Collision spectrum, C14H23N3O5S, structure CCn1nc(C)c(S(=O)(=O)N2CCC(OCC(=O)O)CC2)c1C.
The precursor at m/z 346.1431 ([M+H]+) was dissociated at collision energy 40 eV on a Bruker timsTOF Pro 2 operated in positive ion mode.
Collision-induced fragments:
95.0616:0.037 C5H7N2+
123.0925:0.034 C7H11N2+
124.1001:0.110 C7H12N2+
139.0875:0.114
141.0126:0.037 C5H5N2OS+
159.0231:0.055
164.0386:0.124 C5H10NO3S+
187.0541:1.000 C7H11N2O2S+
Collision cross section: 175.6
